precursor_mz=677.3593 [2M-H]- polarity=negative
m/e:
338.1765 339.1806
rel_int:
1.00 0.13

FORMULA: C21H25NO3
FRAGMENTS: 338.1765 C21H24NO3-
INSTRUMENT: Bruker timsTOF Pro 2
COLLISION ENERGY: 20 eV
CCS: 261.9
